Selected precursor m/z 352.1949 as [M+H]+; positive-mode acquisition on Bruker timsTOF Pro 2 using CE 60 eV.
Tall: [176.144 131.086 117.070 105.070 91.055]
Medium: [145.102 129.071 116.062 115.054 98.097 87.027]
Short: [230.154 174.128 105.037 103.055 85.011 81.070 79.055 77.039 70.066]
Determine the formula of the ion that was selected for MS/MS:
C19H30NO3S+
Loss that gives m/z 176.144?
C7H12O3S
Determine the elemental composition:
C19H29NO3S
What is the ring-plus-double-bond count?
6
Functional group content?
amide, benzene ring
Annotated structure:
CC(C)CS(=O)(=O)CCC(=O)N1CCCC(c2ccccc2)CC1
Molecule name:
3-(2-methylpropanesulfonyl)-1-(4-phenylazepan-1-yl)propan-1-one
